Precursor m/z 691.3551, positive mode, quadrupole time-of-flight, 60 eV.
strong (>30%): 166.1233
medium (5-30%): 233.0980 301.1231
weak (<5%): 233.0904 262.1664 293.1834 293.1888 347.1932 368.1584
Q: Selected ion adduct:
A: [2M+H]+
Q: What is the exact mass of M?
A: 345.1722
Q: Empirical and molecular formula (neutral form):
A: C15H27N3O4S
Q: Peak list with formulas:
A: 166.1233 C10H16NO+
Q: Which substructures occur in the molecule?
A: amide; sulfonamide; piperazine
Q: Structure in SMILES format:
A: C(CC(=O)N1CCN(C(=O)C2CC2)CC1(C)C)S(=O)(=O)N(C)C
